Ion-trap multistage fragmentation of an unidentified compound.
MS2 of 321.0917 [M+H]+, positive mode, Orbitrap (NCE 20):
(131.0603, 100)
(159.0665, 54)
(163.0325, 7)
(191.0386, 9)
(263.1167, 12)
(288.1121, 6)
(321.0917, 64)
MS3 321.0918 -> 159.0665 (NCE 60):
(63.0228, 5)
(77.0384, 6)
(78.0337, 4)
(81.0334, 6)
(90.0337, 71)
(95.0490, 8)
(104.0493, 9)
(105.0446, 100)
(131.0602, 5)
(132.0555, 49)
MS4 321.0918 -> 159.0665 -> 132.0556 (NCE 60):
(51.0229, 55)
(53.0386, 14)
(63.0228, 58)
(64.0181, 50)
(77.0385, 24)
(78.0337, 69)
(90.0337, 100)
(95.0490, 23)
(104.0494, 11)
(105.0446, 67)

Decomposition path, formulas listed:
C16H13N6S+ -(C8H6N2S)-> C8H7N4+ -(CHN)-> C7H6N3+
FORMULA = C16H12N6S
SMILES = c1ccc2[nH]c(CSc3n[nH]c4nc5ccccc5n34)nc2c1
